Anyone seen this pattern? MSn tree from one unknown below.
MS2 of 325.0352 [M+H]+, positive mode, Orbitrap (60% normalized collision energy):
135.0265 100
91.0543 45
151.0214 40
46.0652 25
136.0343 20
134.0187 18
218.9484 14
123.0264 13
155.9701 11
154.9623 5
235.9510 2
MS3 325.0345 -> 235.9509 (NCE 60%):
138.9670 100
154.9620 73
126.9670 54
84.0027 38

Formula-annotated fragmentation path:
C10H17N2O4S3+ -(C4H11NO)-> C6H6NO3S3+
Q: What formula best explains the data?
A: C10H16N2O4S3
Q: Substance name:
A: dorzolamide
Q: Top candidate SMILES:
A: CCNC1CC(C)S(=O)(=O)c2sc(S(N)(=O)=O)cc21
